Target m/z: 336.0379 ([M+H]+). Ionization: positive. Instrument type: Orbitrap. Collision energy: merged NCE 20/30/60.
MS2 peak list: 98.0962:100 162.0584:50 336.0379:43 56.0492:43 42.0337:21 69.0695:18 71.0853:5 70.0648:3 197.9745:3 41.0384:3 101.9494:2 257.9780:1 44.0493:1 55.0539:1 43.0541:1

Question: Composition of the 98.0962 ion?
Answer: C6H12N+
Question: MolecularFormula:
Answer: C11H18BrN3O2S
Question: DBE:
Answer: 4
Question: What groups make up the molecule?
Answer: sulfonamide, piperidine, pyrazole, aryl bromide
Question: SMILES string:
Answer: Cc1nn(S(=O)(=O)N2CCC(C)CC2)c(C)c1Br
